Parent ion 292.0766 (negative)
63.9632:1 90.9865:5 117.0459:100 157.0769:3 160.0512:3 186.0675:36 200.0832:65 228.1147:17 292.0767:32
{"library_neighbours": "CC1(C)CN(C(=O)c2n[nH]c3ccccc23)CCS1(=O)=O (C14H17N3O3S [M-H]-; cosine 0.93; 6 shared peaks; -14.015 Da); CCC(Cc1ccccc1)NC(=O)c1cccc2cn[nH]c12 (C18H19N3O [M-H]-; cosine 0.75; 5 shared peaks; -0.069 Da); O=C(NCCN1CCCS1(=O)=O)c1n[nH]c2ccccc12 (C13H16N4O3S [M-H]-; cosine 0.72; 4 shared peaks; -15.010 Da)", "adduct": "[M-H]-", "neutral_mass": "293.0834", "formula": "C13H15N3O3S", "fragments": "200.0832 C11H10N3O-, 186.0675 C10H8N3O-, 117.0459 C7H5N2-", "groups": "amide, sulfone, benzene ring, pyrazole", "smiles": "CC1CN(C(=O)c2n[nH]c3ccccc23)CCS1(=O)=O", "instrument": "Bruker timsTOF Pro 2", "collision_energy": "20/40/60 eV combined", "ccs": "164.5"}
